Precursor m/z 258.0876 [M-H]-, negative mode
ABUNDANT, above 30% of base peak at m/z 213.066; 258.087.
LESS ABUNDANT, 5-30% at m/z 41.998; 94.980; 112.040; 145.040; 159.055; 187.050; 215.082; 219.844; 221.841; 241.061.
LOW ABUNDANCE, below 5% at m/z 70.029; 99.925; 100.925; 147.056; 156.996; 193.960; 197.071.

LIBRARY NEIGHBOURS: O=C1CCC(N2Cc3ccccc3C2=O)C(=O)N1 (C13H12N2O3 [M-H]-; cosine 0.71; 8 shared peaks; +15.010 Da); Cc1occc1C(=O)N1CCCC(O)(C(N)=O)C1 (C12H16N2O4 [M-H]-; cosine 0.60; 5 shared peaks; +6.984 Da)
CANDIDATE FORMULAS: C8H14ClN7O (+0.2 ppm), C8H13F4N3O2 (+1.9 ppm), C13H13N3O3 (-3.1 ppm); 9 CHNOPSFCl formulas within 5 ppm
FORMULA: C13H13N3O3
PRECURSOR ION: C13H12N3O3-
NEUTRAL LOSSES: H3N (ammonia) to 241.061, CH3NO (formamide (or NH3 + CO)) to 213.066
DIAGNOSTIC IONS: 41.998 = cyanate
CLASS: Isoindolines
GROUPS: lactam, imide, aniline nitrogen, benzene ring
SMILES: Nc1cccc2c1CN(C1CCC(=O)NC1=O)C2=O
NAME: Lenalidomide
INSTRUMENT: Orbitrap ID-X
COLLISION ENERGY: 30% (normalized)
